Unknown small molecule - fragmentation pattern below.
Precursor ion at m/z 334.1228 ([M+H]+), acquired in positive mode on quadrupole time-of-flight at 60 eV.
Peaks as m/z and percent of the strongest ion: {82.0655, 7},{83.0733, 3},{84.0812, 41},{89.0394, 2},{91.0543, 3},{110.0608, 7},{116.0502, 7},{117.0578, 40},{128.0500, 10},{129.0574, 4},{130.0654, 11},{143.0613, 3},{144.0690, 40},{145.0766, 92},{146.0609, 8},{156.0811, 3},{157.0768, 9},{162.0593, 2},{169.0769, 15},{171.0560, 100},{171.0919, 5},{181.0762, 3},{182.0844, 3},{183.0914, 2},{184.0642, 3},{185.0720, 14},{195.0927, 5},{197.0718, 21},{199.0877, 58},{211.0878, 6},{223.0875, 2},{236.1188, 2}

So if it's [M+H]+, the molecule itself is 334.1228 - 1.0073 = 333.1155 Da.
Of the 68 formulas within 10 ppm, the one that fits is C16H19N3O3S (+2.4 ppm, RDBE 9).
Interpretation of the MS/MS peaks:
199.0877 C12H11N2O+, loss of C4H9NO2S
197.0718 C12H9N2O+, loss of C4H11NO2S
171.0560 C10H7N2O+, loss of C6H13NO2S
169.0769 C11H9N2+, loss of C5H11NO3S
145.0766 C9H9N2+, loss of C7H11NO3S
144.0690 C9H8N2+, loss of C7H12NO3S
84.0812 C5H10N+, loss of C11H10N2O3S; tetrahydropyridinium (piperidine type)
For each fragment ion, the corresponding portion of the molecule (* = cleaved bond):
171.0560 *C(=O)Nc1cnc2ccccc2c1
145.0766 *Nc1cnc2ccccc2c1
144.0690 *Nc1cnc2ccccc2c1
84.0812 *C1CCCN(*)C1
The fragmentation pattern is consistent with CS(=O)(=O)N1CCCC(C(=O)Nc2cnc3ccccc3c2)C1, formula C16H19N3O3S.
No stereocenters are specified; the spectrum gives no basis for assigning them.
